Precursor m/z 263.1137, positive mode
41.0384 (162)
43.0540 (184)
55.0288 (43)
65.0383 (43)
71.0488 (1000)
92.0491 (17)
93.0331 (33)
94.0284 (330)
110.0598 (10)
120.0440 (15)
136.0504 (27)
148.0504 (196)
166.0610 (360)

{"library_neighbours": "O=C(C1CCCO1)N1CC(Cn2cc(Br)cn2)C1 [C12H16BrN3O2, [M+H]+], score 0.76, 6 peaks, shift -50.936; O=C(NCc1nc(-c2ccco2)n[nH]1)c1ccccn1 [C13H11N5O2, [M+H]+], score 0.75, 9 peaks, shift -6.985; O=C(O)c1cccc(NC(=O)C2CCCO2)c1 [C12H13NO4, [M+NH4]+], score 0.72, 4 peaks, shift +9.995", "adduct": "[M+H]+", "formula": "C12H14N4O3", "fragments": "166.0610 C7H8N3O2+; 148.0504 C7H6N3O+; 94.0284 C5H4NO+; 71.0488 C4H7O+; 43.0540 C3H7+", "smiles": "O=C(NCc1nc(-c2ccco2)n[nH]1)C1CCCO1", "instrument": "Orbitrap ID-X", "collision_energy": "NCE 60"}
